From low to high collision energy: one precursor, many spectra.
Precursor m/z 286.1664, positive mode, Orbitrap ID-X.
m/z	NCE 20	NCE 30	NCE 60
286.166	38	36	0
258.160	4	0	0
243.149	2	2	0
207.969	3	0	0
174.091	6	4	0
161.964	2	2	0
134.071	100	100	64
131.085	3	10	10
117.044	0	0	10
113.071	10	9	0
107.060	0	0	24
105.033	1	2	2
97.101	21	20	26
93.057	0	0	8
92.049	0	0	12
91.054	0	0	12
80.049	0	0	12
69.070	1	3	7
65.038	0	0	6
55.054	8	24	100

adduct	[M+H]+
fragments	97.101 C7H13+, 92.049 C6H6N+, 91.054 C7H7+, 80.049 C5H6N+, 55.054 C4H7+
formula	C15H19N5O
smiles	O=C(CC1CCCCC1)Nc1cccc(-n2cnnn2)c1
name	2-CYCLOHEXYL-N-[3-(1H-1,2,3,4-TETRAAZOL-1-YL)PHENYL]ACETAMIDE
